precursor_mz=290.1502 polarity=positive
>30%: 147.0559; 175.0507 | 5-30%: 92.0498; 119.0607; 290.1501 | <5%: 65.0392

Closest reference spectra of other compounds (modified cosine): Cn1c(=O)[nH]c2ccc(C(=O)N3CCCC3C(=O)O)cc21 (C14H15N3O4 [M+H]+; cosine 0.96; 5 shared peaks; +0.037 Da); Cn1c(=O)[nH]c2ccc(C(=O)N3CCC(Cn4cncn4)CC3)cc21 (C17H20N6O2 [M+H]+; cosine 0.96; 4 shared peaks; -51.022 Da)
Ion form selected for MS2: [M+H]+
Neutral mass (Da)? 289.1426
Best-fit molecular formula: C15H19N3O3
Rings/DBs: 8
Contained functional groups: amide, benzene ring, morpholine, imidazole
Any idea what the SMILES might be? CC1CN(C(=O)c2ccc3c(c2)[nH]c(=O)n3C)CC(C)O1
Instrument: Bruker timsTOF Pro 2
Energy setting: 20/40/60 eV combined
CCS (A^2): 171.0
